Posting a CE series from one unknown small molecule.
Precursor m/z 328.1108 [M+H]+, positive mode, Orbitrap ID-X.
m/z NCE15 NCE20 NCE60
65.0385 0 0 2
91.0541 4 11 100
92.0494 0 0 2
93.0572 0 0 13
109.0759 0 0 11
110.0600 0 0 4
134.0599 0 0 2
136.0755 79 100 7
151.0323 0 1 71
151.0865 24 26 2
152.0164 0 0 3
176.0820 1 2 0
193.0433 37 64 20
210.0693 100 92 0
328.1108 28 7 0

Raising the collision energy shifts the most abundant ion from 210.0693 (C9H12N3OS+) to 91.0541 (C7H7+).
{"formula": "C17H17N3O2S", "smiles": "C(=O)(Cc1ccccc1)NC(=S)Nc1cccc(NC(C)=O)c1"}
